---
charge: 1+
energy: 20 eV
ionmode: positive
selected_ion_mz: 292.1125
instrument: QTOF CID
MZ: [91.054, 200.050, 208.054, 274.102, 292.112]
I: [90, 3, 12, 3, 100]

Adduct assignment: [M+H]+. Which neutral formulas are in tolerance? C11H18FN3O3S (-0.2 ppm), C14H17N3O2S (+3.7 ppm), C9H18ClN7S (+6.6 ppm); 37 CHNOPSFCl formulas within 10 ppm. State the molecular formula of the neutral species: C14H17N3O2S. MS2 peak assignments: 274.102 C14H16N3OS+; 208.054 C9H10N3OS+; 200.050 C7H10N3O2S+; 91.054 C7H7+. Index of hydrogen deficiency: 8. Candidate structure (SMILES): O=c1[nH]nc(SCc2ccccc2)n1CC1CCCO1.
